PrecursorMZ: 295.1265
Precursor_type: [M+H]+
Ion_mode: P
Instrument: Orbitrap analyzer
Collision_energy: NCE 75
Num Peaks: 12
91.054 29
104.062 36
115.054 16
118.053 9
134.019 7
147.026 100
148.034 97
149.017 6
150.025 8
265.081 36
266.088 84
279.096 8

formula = C18H18N2S
precursor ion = C18H19N2S+
fragments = 279.096 C17H15N2S+; 266.088 C16H14N2S+; 265.081 C16H13N2S+; 104.062 C8H8+; 91.054 C7H7+
class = Azoles / Thiazoles
name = Fatostatin
smiles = CCCc1cc(-c2nc(-c3ccc(C)cc3)cs2)ccn1
